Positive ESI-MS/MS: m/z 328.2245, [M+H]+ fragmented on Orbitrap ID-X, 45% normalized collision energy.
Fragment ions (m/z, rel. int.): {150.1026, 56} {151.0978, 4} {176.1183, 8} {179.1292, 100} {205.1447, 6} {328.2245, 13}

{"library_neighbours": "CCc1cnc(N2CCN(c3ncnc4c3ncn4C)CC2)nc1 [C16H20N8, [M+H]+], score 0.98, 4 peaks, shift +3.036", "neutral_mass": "327.2171", "candidate_formulas": "C17H25N7 (+0.2 ppm), C16H29F4NO (-4.0 ppm), C14H31F2N3OS (+5.0 ppm); 8 CHNOPSFCl formulas within 5 ppm", "formula": "C17H25N7", "fragments": "179.1292 C9H15N4+; 176.1183 C10H14N3+; 150.1026 C8H12N3+", "smiles": "CCNc1cc(C)nc(N2CCN(c3ncc(CC)cn3)CC2)n1"}
